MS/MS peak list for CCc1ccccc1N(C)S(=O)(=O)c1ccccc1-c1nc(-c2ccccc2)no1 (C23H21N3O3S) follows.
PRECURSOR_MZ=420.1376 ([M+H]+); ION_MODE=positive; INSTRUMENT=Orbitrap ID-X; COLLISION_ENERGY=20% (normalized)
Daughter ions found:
**30-100%** 135.1040 [C9H13N+]
**5-30%** 420.1377 [C23H22N3O3S+] 302.0848 150.0912
**0-5%** 285.0330 [C14H9N2O3S+] 134.0963 [C9H12N+] 120.0806 [C8H10N+]
